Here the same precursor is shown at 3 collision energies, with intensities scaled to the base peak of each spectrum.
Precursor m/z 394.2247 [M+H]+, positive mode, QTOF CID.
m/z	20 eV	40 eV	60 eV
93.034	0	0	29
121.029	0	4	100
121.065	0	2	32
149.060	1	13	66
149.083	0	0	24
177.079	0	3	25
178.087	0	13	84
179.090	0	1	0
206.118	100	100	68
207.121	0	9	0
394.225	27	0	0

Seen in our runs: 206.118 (C12H16NO2+) tops the low-energy scan, 121.029 (C7H5O2+) tops the high-energy scan.
{"fragments": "206.118 C12H16NO2+, 178.087 C10H12NO2+, 149.060 C9H9O2+, 121.065 C8H9O+, 121.029 C7H5O2+, 93.034 C6H5O+", "formula": "C22H27N5O2", "smiles": "CCOc1cccc(C(=O)N(C)CCN2CCN(c3ccc(C#N)nc3)CC2)c1", "name": "N-{2-[4-(6-cyanopyridin-3-yl)piperazin-1-yl]ethyl}-3-ethoxy-N-methylbenzamide"}
